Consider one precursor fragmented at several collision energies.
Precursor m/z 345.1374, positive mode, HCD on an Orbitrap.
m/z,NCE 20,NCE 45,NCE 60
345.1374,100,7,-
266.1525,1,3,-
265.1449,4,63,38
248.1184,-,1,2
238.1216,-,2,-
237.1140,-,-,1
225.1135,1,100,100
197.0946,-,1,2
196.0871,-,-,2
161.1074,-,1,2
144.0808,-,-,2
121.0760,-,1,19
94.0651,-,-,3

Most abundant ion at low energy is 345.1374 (C17H21N4O2S+); at high energy it is 225.1135 (C13H13N4+).
Ion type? [M+H]+
Exercise: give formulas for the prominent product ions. 265.1449 C16H17N4+; 225.1135 C13H13N4+; 121.0760 C7H9N2+
Predicted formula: C17H20N4O2S
Annotation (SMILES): c1(N2CCC(S(C)(=O)=O)C2)nc(-c2cccnc2)nc2c1CCC2
